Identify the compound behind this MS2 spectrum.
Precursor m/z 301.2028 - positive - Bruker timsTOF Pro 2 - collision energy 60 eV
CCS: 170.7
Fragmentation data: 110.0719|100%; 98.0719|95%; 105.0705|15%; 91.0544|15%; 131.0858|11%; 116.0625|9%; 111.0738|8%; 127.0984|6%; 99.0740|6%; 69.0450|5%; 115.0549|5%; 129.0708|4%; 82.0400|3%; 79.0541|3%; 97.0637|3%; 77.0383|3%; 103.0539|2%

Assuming [M+H]+, subtracting the adduct gives 301.2028 - 1.0073 = 300.1955 Da for the neutral.
Only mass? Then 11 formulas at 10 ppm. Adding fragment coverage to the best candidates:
C17H24N4O +1.7 ppm, 95%
C14H25FN4O2 -2.1 ppm, 87%
C10H21FN10 +6.8 ppm, 92%
Highest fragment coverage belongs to C17H24N4O, which deviates by +1.7 ppm and has RDBE 8.
Sub-formulas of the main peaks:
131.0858 C10H11+, loss of C7H14N4O
129.0708 C10H9+, loss of C7H16N4O
127.0984 C5H11N4+, loss of C12H14O
116.0625 C9H8+, loss of C8H17N4O
115.0549 C9H7+, loss of C8H18N4O
110.0719 C5H8N3+, loss of C12H17NO
105.0705 C8H9+, loss of C9H16N4O
98.0719 C4H8N3+, loss of C13H17NO
91.0544 C7H7+, loss of C10H18N4O; benzyl/tropylium
The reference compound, Cc1ccc(CCCCC(=O)NCCc2nncn2C)cc1, has the formula C17H24N4O.
